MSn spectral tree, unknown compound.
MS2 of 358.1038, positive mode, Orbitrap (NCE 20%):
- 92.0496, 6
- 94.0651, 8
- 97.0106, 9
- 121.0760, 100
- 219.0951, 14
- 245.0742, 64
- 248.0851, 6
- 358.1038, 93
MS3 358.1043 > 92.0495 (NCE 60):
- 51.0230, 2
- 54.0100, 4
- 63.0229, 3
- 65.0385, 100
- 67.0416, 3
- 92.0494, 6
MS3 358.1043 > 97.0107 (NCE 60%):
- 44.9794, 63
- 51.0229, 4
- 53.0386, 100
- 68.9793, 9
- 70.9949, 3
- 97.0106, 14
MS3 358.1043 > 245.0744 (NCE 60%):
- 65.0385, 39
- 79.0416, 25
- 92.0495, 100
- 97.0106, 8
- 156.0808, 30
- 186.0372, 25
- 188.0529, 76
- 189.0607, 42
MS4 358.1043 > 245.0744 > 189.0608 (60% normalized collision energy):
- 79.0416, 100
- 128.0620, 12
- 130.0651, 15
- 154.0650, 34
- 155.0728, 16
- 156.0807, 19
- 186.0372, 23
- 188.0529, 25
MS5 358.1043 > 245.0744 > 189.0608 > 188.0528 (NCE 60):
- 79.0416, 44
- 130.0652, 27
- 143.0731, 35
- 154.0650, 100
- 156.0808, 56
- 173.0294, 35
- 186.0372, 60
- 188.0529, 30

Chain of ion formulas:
C18H20N3OS2+ -(C12H14N2OS2)-> C6H6N+
C18H20N3OS2+ -(C13H15N3OS)-> C5H5S+
C18H20N3OS2+ -(C5H7NS)-> C13H13N2OS+
Adduct	[M+H]+
Formula	C18H19N3OS2
Smiles	O=C(NCc1cccs1)N(CCc1cccs1)Cc1cccnc1
